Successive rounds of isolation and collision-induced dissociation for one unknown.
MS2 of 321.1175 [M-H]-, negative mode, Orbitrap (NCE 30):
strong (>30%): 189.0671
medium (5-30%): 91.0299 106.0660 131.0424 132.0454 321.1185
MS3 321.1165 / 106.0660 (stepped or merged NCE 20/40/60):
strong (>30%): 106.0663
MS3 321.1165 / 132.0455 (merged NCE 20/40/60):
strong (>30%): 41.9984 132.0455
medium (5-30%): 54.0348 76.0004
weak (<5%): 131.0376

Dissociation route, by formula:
C15H15F2N4O2-, minus C8H7F2N3O2 gives C7H8N-
C15H15F2N4O2-, minus C7H9F2N3O gives C8H6NO-
Formula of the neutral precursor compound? C15H16F2N4O2. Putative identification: 3-(difluoromethyl)-1-methyl-N-[2-methyl-5-(methylcarbamoyl)phenyl]-1H-pyrazole-4-carboxamide. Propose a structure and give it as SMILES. CNC(=O)c1ccc(C)c(NC(=O)c2cn(C)nc2C(F)F)c1.
